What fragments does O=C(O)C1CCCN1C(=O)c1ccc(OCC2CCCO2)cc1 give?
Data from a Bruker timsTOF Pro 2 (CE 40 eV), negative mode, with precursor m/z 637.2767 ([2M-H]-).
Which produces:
strong (>30%): 318.135
medium (5-30%): 274.146
weak (<5%): 177.092
CCS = 243.8
